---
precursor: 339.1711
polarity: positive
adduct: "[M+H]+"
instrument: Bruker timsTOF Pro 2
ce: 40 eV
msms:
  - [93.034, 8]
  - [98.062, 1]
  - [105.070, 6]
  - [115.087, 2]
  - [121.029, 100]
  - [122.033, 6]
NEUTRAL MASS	338.1630
FORMULA	C20H22N2O3
SMILES	CC(Oc1ccc(C(=O)N2CCC(C(N)=O)C2)cc1)c1ccccc1
